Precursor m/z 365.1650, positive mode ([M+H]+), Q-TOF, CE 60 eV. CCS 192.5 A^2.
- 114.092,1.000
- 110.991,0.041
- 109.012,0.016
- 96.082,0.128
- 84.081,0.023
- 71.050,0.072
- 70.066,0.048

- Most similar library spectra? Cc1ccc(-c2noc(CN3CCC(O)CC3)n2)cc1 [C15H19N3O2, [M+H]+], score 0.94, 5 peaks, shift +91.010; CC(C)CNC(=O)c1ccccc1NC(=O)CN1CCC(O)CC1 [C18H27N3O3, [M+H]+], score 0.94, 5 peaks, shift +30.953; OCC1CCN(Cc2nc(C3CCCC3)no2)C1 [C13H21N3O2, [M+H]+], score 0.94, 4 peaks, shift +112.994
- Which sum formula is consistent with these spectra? C17H24N4O3S
- Diagnostic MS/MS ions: 84.081 = tetrahydropyridinium (piperidine type)
- Name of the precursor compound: 2-(4-hydroxypiperidin-1-yl)-N-propyl-N-{[5-(thiophen-2-yl)-1,3,4-oxadiazol-2-yl]methyl}acetamide
- Proposed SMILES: C1CC(O)CCN1CC(=O)N(CCC)Cc1nnc(-c2cccs2)o1
